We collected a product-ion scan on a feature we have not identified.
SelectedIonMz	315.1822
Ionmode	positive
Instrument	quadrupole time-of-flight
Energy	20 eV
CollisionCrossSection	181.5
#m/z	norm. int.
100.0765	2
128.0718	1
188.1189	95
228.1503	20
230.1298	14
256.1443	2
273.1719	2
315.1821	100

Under [M+H]+, neutral M equals 315.1822 - 1.0073 = 314.1749 Da.
With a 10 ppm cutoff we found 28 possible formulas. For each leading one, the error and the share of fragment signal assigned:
C14H23FN4O3 -1.6 ppm, 100%
C8H24FN8O2P +1.7 ppm, 100%
C17H22N4O2 +2.1 ppm, 100%
C15H27N2O3P -3.2 ppm, 100%
C16H27ClN2O2 -3.8 ppm, 100%
Tied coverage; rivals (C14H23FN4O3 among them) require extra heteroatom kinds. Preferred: C17H22N4O2, +2.1 ppm, RDBE 9.
Product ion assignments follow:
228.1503 C14H18N3+, loss of C3H5NO2
188.1189 C11H14N3+, loss of C6H9NO2
Structural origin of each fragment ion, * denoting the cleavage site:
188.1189 *Nc1cc(-c2ccccc2C)nn1C
These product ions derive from CC(=O)NC(C)(C)C(=O)Nc1cc(-c2ccccc2C)nn1C, molecular formula C17H22N4O2.
